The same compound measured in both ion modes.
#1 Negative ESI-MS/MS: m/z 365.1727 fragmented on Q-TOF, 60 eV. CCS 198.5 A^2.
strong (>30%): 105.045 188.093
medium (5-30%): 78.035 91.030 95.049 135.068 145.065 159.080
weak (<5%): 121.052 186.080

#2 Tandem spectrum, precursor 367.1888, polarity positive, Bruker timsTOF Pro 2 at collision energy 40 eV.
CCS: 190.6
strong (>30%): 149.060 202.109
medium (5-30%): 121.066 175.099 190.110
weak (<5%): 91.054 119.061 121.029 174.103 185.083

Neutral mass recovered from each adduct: 366.1800 from 365.1727 as [M-H]-; 366.1815 from 367.1888 as [M+H]+.
{"formula": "C19H22N6O2", "fragments": "from the [M+H]+ precursor, 202.109 C10H12N5+; 190.110 C9H12N5+; 175.099 C9H11N4+; 149.060 C9H9O2+; 121.066 C8H9O+", "smiles": "O(CC)c1cccc(C(=O)N2Cc3c[nH]nc3C(c3nnc(CC)[nH]3)C2)c1"}
